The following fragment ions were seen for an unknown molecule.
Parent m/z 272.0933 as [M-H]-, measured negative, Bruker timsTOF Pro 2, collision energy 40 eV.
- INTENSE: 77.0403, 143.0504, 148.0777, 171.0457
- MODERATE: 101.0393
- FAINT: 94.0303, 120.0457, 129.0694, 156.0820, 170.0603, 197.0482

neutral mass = 273.1001
precursor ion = C15H14NO4-
fragments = 171.0457 C11H7O2-; 148.0777 C9H10NO-; 143.0504 C10H7O-; 120.0457 C7H6NO-; 77.0403 C6H5-
formula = C15H15NO4
rdbe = 9
groups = carboxylic acid, amide, benzene ring, furan
smiles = c1(C(=O)O)cccc(C(=O)N(CC)Cc2ccoc2)c1
